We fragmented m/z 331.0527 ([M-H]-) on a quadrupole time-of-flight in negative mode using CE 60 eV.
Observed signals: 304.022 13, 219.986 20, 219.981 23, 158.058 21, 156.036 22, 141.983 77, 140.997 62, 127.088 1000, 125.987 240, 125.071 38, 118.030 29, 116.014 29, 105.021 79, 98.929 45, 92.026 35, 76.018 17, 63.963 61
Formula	C13H17ClN2O4S
Smiles	c1(OC)ccc(Cl)c(S(=O)(=O)NC2C(=O)NCC2(C)C)c1
